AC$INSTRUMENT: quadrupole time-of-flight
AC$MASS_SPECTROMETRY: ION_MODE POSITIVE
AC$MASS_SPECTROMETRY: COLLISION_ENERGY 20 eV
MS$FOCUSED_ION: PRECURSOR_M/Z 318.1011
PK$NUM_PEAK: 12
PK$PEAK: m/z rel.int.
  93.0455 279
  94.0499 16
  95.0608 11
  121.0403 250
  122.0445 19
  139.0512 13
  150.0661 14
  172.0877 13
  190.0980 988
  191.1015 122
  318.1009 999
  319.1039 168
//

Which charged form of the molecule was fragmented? [M+H]+
What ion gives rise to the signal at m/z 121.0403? C6H5N2O+
If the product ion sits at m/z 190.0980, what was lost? C6H5ClO
Formula: C16H16ClN3O2
Contained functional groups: amide; benzene ring; pyrrolidine; pyrimidine; aryl chloride
What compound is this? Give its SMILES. Cc1cc(C(=O)N2CCC(Oc3ccccc3Cl)C2)ncn1
So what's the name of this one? 4-[3-(2-chlorophenoxy)pyrrolidine-1-carbonyl]-6-methylpyrimidine
